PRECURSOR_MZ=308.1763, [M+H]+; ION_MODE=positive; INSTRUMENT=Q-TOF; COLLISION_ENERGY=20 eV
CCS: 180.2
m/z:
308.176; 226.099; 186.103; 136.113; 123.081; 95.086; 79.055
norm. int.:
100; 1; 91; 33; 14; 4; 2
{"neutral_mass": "307.1685", "precursor_ion": "C19H22N3O+", "fragments": "186.103 C11H12N3+; 136.113 C9H14N+; 123.081 C8H11O+; 95.086 C7H11+", "formula": "C19H21N3O", "smiles": "CN(C(=O)C1C2CCCCC21)c1ccc(-c2ccccc2)nn1"}
